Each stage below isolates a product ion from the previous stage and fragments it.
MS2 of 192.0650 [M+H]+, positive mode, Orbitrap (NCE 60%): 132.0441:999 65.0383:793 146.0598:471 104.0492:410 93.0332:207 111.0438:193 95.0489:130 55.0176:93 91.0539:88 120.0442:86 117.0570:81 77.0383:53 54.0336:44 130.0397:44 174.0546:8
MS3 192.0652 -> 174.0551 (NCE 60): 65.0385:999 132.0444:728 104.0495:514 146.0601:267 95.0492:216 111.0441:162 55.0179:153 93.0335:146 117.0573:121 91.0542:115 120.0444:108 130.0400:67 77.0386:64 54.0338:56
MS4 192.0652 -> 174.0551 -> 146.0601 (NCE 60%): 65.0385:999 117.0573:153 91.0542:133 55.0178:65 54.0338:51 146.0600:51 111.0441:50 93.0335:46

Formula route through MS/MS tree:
C10H10NO3+ -(H2O)-> C10H8NO2+ -(CO)-> C9H8NO+
Q: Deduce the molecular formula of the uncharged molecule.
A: C10H9NO3
Q: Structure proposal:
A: O=C(O)CCc1nc2ccccc2o1
